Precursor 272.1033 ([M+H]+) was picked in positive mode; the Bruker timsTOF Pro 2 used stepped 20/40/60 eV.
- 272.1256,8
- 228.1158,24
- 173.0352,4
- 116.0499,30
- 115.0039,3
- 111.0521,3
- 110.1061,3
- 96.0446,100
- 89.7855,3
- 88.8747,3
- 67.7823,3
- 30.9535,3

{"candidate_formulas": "C14H13N3O3 (+1.2 ppm), C11H17ClF3NO (+3.5 ppm), C13H18ClNO3 (-5.5 ppm), C9H13F4N3O2 (+6.0 ppm), C7H18N3O6P (+10.0 ppm); 26 CHNOPSFCl formulas within 10 ppm", "formula": "C14H13N3O3", "precursor_ion": "C14H14N3O3+", "groups": "benzene ring", "smiles": "Cc1cc(Cn2c(-c3ccccc3C)noc2=O)on1"}
